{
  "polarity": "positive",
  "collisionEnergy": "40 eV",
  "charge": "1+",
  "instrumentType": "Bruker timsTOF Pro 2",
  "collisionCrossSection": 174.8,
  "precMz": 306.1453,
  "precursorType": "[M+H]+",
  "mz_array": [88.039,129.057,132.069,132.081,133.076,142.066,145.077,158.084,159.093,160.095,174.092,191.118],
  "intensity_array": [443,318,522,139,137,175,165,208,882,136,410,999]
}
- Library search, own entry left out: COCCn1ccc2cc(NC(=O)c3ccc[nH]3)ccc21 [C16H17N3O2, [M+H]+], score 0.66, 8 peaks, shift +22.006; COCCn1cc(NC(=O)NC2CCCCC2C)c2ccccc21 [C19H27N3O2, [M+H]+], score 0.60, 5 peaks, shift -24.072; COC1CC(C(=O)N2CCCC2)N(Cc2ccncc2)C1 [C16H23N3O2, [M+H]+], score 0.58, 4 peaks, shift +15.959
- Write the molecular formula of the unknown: C15H19N3O4
- Rings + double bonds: 8
- Which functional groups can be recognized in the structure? amide; methoxy; carbamate; benzene ring; indole
- Candidate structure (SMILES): COCCn1ccc2cc(NC(=O)CNC(=O)OC)ccc21
